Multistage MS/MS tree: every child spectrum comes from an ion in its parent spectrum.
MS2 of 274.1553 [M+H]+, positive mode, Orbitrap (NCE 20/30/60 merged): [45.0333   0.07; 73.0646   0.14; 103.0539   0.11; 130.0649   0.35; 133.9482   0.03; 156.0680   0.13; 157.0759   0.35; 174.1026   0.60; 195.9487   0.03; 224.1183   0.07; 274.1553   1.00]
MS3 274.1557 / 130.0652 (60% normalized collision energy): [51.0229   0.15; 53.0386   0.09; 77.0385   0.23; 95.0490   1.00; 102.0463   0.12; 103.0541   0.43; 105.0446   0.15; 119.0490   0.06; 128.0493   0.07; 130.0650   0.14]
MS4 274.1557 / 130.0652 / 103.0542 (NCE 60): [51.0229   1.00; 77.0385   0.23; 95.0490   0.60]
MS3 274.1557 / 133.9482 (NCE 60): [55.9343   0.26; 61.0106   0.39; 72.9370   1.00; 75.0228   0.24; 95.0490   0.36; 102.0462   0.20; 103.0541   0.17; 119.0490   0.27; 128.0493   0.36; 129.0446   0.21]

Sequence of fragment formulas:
C15H20N3O2+, minus C6H12N2O2 gives C9H8N+, minus CHN gives C8H7+
- What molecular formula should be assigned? C15H19N3O2
- What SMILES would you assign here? COCC(C)C(=O)NCc1ccccc1-n1ccnc1
